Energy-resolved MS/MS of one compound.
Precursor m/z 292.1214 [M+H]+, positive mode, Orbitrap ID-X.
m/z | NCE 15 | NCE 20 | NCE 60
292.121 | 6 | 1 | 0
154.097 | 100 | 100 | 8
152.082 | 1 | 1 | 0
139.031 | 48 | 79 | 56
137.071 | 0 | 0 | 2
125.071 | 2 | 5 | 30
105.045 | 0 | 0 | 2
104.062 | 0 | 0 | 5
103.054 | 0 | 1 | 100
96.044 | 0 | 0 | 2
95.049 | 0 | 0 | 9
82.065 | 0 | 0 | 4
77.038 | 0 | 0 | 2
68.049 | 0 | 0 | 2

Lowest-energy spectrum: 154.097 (C7H12N3O+) on top. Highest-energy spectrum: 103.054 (C8H7+) on top.
{"formula": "C15H18ClN3O", "smiles": "c1(C(C)N2CCc3c(n(C)[nH]c3=O)C2)ccc(Cl)cc1"}
